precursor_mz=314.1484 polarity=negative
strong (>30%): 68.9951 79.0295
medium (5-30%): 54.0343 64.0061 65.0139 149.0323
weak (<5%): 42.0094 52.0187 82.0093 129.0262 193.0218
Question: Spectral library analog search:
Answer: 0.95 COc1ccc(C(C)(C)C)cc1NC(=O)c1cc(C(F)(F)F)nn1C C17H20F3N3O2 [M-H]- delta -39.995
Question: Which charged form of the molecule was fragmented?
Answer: [M-H]-
Question: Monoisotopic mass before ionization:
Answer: 315.1558
Question: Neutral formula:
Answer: C15H20F3N3O
Question: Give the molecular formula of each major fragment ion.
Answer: 79.0295 C4H3N2-; 68.9951 CF3-; 54.0343 C3H4N-
Question: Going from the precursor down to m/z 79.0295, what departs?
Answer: C11H16F3NO
Question: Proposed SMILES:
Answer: C(=O)(NC(C)C1CC2CCC1C2)c1cc(C(F)(F)F)nn1C
Question: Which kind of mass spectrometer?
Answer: Orbitrap ID-X
Question: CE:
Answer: NCE 60%
